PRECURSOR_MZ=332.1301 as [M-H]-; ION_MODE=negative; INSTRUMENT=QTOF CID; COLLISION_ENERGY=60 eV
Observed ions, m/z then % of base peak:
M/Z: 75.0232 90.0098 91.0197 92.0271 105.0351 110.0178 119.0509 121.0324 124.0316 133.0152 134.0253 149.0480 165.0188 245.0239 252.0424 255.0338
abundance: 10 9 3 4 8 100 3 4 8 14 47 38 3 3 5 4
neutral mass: 333.1376
precursor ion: C18H19FNO4-
fragments: 149.0480 C8H7NO2-; 134.0253 C7H4NO2-; 133.0152 C7H3NO2-; 110.0178 C6H3FO-; 105.0351 C7H5O-; 92.0271 C6H4O-; 90.0098 C6H2O-; 75.0232 C6H3-
formula: C18H20FNO4
rdbe: 9
groups: amide; methoxy; benzene ring; aryl fluoride
smiles: COc1ccc(OC)c(C(C)NC(=O)c2ccc(OC)c(F)c2)c1
